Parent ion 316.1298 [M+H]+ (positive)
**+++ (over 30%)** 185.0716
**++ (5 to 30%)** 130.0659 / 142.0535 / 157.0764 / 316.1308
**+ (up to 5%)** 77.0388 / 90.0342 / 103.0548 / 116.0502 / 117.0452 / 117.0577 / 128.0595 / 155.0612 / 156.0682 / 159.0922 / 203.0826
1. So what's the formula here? C16H17N3O4
2. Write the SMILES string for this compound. Cc1cnn(-c2ccc(C(=O)N3CCOCC3C(=O)O)cc2)c1
3. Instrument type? Bruker timsTOF Pro 2
4. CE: 20/40/60 eV combined
5. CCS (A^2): 182.5
